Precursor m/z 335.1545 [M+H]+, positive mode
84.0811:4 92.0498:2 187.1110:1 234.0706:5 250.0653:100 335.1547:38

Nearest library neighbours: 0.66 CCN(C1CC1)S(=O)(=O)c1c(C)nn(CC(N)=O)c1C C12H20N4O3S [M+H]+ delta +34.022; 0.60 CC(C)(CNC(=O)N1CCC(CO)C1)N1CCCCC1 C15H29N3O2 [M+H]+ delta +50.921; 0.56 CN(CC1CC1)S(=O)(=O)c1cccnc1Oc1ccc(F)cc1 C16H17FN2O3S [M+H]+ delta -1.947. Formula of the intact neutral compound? C16H22N4O2S. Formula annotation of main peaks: 250.0653 C11H12N3O2S+, 234.0706 C11H12N3OS+, 84.0811 C5H10N+. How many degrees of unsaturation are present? 8. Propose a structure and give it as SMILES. CCN(C1CC1)S(=O)(=O)c1c(C)nn(Cc2cccnc2)c1C. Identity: N-cyclopropyl-N-ethyl-3,5-dimethyl-1-[(pyridin-3-yl)methyl]-1H-pyrazole-4-sulfonamide. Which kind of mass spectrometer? Bruker timsTOF Pro 2. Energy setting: 20 eV. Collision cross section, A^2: 187.3.
